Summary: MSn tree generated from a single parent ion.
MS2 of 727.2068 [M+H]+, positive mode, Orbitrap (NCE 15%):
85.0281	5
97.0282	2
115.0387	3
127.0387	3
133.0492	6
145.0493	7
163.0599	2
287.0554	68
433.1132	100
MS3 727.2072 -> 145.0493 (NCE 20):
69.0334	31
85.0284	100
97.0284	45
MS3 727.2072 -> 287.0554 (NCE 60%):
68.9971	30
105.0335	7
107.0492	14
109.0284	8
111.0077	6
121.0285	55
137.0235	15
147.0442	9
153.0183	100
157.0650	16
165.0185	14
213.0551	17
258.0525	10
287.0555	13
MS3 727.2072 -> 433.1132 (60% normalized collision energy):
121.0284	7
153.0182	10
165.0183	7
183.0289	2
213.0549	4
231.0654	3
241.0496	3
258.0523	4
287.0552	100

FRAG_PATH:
C32H39O19+ -(C26H30O15)-> C6H9O4+
C32H39O19+ -(C17H28O13)-> C15H11O6+
C32H39O19+ -(C11H18O9)-> C21H21O10+
What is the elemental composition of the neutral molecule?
C32H38O19
So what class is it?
Flavonoid glycosides
Give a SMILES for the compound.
OC1C(CO)OC(OC2C(CO)OC(Oc3c(-c4ccc(O)cc4)oc4cc(OC5OC(C)C(O)C(O)C5O)cc(O)c4c3=O)C2O)C(O)C1O
